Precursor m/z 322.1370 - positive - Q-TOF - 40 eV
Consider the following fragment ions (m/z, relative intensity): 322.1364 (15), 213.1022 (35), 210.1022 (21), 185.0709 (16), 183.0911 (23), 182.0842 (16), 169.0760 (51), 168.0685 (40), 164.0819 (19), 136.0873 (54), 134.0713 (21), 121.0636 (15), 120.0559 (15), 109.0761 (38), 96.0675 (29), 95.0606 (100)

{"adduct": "[M+H]+", "formula": "C16H17F2N3O2", "groups": "benzene ring, morpholine", "smiles": "Cc1nccnc1N1CCOC(c2cccc(OC(F)F)c2)C1", "name": "2-[3-(difluoromethoxy)phenyl]-4-(3-methylpyrazin-2-yl)morpholine"}
